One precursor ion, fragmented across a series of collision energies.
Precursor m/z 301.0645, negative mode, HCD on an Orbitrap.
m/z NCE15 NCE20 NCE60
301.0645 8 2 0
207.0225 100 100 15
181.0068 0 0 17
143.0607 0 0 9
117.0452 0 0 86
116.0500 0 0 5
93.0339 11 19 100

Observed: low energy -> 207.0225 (C9H7N2O2S-) base peak; high energy -> 93.0339 (C6H5O-) base peak.
How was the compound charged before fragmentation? [M-H]-. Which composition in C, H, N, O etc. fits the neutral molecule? C15H14N2O3S. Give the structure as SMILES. O=S(=O)(CCOc1ccccc1)c1nc2ccccc2[nH]1.
